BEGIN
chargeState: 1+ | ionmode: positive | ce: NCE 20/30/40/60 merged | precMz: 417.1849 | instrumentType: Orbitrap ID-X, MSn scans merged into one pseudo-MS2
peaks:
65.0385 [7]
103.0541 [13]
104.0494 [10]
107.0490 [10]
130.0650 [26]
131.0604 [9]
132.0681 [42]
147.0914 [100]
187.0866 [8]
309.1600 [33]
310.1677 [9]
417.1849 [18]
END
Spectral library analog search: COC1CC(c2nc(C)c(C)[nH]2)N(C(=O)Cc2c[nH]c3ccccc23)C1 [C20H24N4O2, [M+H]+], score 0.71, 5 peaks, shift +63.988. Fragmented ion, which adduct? [M+H]+. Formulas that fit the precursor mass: C22H28N2O4S (+1.6 ppm), C21H30ClFO5 (+2.5 ppm), C17H35Cl2N2O3P (+3.3 ppm), C17H28F4N2O3S (+4.7 ppm); 70 CHNOPSFCl formulas within 5 ppm. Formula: C22H28N2O4S. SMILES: CCCS(=O)(=O)N1CCCc2cc(NC(=O)Cc3ccc(OCC)cc3)ccc21.
